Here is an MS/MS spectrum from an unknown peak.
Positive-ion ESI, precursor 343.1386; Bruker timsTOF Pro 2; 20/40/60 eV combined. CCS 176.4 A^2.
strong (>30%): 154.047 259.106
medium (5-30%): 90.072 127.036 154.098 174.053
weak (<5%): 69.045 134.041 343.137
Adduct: [M+H]+
Formula: C15H17F3N4O2
Smiles: CCN(CC(=O)Nc1ccccc1C(F)(F)F)Cc1nc(C)no1
